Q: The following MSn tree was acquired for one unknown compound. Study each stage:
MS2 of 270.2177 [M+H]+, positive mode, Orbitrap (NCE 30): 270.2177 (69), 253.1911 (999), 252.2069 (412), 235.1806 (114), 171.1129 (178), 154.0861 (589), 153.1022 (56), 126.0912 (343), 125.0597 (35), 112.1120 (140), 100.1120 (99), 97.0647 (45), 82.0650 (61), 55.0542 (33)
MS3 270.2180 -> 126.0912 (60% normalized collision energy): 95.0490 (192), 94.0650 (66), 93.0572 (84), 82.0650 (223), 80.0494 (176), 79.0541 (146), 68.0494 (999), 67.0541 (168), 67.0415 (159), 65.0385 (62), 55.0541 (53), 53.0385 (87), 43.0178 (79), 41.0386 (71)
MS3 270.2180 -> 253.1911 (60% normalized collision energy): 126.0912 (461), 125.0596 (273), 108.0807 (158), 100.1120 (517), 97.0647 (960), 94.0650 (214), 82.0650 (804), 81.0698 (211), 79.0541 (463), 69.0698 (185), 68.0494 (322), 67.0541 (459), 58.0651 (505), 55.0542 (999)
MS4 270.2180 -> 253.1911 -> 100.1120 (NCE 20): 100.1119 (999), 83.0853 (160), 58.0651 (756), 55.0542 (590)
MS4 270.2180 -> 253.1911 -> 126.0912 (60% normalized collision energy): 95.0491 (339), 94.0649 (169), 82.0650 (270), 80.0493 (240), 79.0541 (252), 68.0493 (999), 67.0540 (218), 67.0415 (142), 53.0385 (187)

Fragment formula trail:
C14H28N3O2+ -(C7H16N2O)-> C7H12NO+
C14H28N3O2+ -(H3N)-> C14H25N2O2+ -(C8H11NO2)-> C6H14N+
C14H28N3O2+ -(H3N)-> C14H25N2O2+ -(C7H13NO)-> C7H12NO+
Question: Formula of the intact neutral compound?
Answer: C14H27N3O2
Question: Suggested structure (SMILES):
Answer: C(NC(=O)C12CNCC1CCOC2)C(N)(CC)CC
